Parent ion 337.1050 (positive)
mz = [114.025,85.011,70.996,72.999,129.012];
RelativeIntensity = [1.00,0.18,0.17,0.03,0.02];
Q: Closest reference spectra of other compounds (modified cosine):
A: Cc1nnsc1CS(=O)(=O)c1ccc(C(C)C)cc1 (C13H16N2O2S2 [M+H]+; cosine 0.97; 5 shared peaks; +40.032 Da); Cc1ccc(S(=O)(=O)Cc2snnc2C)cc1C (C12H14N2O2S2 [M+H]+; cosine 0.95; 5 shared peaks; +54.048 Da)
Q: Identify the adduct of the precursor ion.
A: [M+H]+
Q: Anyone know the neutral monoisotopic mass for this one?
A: 336.0966
Q: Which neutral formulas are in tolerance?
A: C9H22Cl2N4O5 (+3.0 ppm), C16H20N2O2S2 (+3.3 ppm), C17H17FO6 (-9.5 ppm); 93 CHNOPSFCl formulas within 10 ppm
Q: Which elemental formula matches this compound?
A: C16H20N2O2S2
Q: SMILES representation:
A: c1(S(=O)(=O)Cc2snnc2C)ccc(C2CCCCC2)cc1
Q: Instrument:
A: Bruker timsTOF Pro 2
Q: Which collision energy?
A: 60 eV
Q: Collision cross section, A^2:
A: 188.6
